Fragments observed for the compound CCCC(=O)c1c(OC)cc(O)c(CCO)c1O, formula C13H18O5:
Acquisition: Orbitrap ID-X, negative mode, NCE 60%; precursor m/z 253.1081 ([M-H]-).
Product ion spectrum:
|m/z (Th)|RA|Ion|
|:-:|:-:|:-:|
|219.065|172|C12H11O4-|
|207.065|123|C11H11O4-|
|205.050|1000|C11H9O4-|
|193.050|75|C10H9O4-|
|192.079|100|C11H12O3-|
|178.027|210|C9H6O4-|
|177.055|70|C10H9O3-|
|177.019|254|C9H5O4-|
|166.027|424|C8H6O4-|
|165.055|142|C9H9O3-|
|165.019|182|C8H5O4-|
|163.003|173|C8H3O4-|
|159.081|100|C11H11O-|
|150.032|562|C8H6O3-|
|149.024|102|C8H5O3-|
|138.032|248|C7H6O3-|
|137.024|155|C7H5O3-|
|122.037|222|C7H6O2-|
|109.029|71|C6H5O2-|
|95.050|69|C6H7O-|
